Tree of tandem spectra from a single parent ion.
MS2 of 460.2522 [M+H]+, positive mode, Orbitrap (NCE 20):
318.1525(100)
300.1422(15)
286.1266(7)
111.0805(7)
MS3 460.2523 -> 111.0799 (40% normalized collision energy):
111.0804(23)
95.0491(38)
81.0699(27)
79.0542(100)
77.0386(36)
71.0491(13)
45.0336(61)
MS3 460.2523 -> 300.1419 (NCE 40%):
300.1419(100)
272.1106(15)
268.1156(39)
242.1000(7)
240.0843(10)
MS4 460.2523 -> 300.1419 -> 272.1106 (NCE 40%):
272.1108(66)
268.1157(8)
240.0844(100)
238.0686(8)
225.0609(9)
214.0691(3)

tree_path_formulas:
C26H38NO4S+ -(C19H27NO3S)-> C7H11O+
C26H38NO4S+ -(C8H16O3)-> C18H22NOS+ -(C2H4)-> C16H18NOS+
{"formula": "C26H37NO4S", "smiles": "C1CC=C(c2cc(N(C(=O)C3CCC(C)CC3)C3CCC(OC)CC3)c(C(=O)O)s2)CC1"}
